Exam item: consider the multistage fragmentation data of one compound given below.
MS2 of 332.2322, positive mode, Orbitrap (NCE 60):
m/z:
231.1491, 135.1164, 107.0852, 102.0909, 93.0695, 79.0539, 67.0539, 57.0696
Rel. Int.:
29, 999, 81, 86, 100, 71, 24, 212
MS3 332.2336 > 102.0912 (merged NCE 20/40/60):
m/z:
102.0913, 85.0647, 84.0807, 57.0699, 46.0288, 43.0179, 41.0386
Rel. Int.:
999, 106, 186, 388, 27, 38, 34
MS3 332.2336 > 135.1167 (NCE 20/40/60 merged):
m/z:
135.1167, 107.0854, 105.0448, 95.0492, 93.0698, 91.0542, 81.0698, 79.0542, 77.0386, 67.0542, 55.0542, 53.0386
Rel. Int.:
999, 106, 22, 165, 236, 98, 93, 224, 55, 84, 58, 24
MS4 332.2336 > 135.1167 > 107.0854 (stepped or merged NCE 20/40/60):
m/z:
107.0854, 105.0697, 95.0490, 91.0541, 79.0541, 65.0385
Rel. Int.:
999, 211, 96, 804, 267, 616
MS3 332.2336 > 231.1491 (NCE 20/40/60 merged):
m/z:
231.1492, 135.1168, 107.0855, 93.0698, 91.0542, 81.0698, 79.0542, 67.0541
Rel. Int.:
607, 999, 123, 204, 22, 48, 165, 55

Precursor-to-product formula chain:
C19H30N3O2+ -(C14H18N2O)-> C5H12NO+
C19H30N3O2+ -(C9H15N3O2)-> C10H15+ -(C2H4)-> C8H11+
C19H30N3O2+ -(C5H11NO)-> C14H19N2O+
Adduct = [M+H]+
Formula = C19H29N3O2
Smiles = CC(C)(C)C(=O)NCCc1nc(C23CC4CC(CC(C4)C2)C3)no1
